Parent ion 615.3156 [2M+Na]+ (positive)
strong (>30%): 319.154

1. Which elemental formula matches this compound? C17H20N4O
2. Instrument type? Bruker timsTOF Pro 2
3. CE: stepped 20/40/60 eV
4. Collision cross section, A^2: 245.2
